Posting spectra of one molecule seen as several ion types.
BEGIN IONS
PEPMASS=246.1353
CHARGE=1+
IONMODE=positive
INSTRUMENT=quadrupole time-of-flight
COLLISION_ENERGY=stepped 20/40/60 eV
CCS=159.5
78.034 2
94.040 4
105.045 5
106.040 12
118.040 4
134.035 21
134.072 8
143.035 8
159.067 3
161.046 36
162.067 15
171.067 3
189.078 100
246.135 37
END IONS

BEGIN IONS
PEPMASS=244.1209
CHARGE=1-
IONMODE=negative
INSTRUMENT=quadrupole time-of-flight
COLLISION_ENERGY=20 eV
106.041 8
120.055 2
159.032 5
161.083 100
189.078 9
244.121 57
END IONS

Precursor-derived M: 245.1280 from 246.1353 as [M+H]+; 245.1282 from 244.1209 as [M-H]-.
1. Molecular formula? C12H15N5O
2. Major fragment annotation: from the [M+H]+ precursor, 189.078 C9H9N4O+, 161.046 C7H5N4O+, 143.035 C7H3N4+, 134.035 C6H4N3O+, 106.040 C5H4N3+
3. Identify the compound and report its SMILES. CCn1cc(-c2n[nH]cc2C(=O)NC2CC2)cn1
